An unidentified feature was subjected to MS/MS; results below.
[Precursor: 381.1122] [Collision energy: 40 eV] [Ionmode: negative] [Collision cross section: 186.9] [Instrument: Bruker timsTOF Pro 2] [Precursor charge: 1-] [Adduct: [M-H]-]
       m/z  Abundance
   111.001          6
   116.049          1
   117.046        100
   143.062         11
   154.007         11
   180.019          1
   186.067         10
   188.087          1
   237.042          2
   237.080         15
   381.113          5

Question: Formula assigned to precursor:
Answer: C20H18ClN4O2-
Question: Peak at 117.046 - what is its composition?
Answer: C7H5N2-
Question: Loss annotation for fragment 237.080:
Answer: C8H4N2O
Question: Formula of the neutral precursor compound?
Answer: C20H19ClN4O2
Question: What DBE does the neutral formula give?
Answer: 13
Question: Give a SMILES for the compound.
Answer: O=C(c1cccc(Cl)c1)N1CCCN(C(=O)c2n[nH]c3ccccc23)CC1
